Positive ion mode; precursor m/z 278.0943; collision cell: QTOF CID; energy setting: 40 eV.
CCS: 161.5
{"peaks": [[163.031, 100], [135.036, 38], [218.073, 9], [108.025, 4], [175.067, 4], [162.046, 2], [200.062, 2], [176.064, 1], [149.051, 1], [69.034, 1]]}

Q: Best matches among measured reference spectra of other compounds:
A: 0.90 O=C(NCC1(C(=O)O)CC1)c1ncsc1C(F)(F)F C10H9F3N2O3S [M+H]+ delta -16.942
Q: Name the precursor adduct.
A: [M+H]+
Q: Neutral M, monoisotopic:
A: 277.0863
Q: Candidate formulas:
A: C7H18Cl2FN5O (-0.8 ppm), C13H12FN3O3 (+2.7 ppm), C10H17Cl2N5 (+3.3 ppm), C8H12F5N3O2 (+7.4 ppm); 33 CHNOPSFCl formulas within 10 ppm
Q: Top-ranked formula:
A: C13H12FN3O3
Q: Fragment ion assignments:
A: 218.073 C11H9FN3O+, 163.031 C8H4FN2O+, 135.036 C7H4FN2+
Q: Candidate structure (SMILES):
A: COC(=O)C1(NC(=O)c2cc(F)cc3[nH]cnc23)CC1
Q: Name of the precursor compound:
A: methyl 1-(6-fluoro-1H-1,3-benzodiazole-4-amido)cyclopropane-1-carboxylate
